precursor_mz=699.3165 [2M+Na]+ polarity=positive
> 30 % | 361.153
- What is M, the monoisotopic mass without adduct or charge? 338.1630
- Give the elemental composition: C20H22N2O3
- What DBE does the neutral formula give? 11
- Which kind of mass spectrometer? Bruker timsTOF Pro 2
- Energy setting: 40 eV
- CCS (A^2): 263.5
